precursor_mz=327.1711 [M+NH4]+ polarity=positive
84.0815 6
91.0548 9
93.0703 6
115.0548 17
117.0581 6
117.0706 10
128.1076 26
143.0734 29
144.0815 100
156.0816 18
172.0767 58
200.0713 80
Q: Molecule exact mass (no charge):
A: 309.1365
Q: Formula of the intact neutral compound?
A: C19H19NO3
Q: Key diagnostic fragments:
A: 91.0548 = benzyl/tropylium
Q: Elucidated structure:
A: Cc1cccc(NC(=O)CC2(C(=O)O)Cc3ccccc3C2)c1
Q: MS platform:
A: Bruker timsTOF Pro 2
Q: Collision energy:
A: 60 eV
Q: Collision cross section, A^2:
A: 179.7
